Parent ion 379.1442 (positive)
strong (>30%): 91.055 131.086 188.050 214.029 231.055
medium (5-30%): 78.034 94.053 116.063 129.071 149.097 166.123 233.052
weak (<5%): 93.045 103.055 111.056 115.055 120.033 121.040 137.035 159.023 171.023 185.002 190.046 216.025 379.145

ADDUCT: [M+H]+
NEUTRAL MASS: 378.1362
CANDIDATE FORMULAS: C17H22N4O4S (+2.0 ppm), C10H23FN4O10 (-7.7 ppm), C22H19F5 (-10.0 ppm); 124 CHNOPSFCl formulas within 10 ppm
FORMULA: C17H22N4O4S
DIAGNOSTIC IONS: 91.055 = benzyl/tropylium
GROUPS: alcohol; sulfonamide; urea; benzene ring; pyridine
SMILES: CNS(=O)(=O)c1ccc(NC(=O)NC(CCCO)c2ccccc2)nc1
INSTRUMENT: Bruker timsTOF Pro 2
COLLISION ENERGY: 20/40/60 eV combined
CCS: 194.1
